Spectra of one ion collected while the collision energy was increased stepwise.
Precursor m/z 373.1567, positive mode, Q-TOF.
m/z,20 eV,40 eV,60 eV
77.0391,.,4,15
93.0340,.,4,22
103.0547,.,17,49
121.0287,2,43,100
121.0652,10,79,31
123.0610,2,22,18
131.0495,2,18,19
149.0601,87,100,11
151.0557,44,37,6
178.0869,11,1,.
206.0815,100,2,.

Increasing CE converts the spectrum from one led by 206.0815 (C11H12NO3+) to one led by 121.0287 (C7H5O2+).
{"adduct": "[M+H]+", "fragments": "206.0815 C11H12NO3+, 151.0557 C9H8FO+, 149.0601 C9H9O2+, 131.0495 C9H7O+, 123.0610 C8H8F+, 121.0652 C8H9O+, 121.0287 C7H5O2+, 103.0547 C8H7+", "formula": "C20H21FN2O4", "smiles": "CCOc1ccccc1C(=O)NCC(=O)NC1CCOc2c(F)cccc21"}
